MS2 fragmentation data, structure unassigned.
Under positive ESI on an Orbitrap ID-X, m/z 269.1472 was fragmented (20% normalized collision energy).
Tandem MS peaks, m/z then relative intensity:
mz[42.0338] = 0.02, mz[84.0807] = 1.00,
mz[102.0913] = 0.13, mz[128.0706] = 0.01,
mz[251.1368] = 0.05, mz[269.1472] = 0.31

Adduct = [M+H]+
Formula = C11H19F3N2O2
Smiles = C(C)C1(O)CN(C(=O)NC(C(C)C)C(F)(F)F)C1
